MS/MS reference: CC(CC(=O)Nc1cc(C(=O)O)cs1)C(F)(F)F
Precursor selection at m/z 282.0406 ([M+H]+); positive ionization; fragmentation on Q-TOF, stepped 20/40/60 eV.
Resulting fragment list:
67.0424	105	C4H5N+
71.0299	52	C4H4F+
91.0359	240	C4H5F2+
98.0064	46	C4H4NS+
98.9903	80	C4H3OS+
99.0141	64	C4H5NS+
100.0221	237	C4H6NS+
126.0010	213	C5H4NOS+
139.0367	129	C5H6F3O+
144.0119	999	C5H6NO2S+
